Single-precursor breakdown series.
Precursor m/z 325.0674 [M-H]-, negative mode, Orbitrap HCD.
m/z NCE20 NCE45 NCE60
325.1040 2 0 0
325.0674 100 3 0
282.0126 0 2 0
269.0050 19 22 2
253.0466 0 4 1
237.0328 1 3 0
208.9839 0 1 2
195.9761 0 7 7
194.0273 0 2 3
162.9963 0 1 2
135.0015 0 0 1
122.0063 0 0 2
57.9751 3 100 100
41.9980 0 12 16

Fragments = 269.0050 C10H9N2O3S2-; 41.9980 CNO-
Formula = C14H18N2O3S2
Smiles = n1c(SCCCC)[nH]c(=O)c2c(C)c(C(=O)OCC)sc12
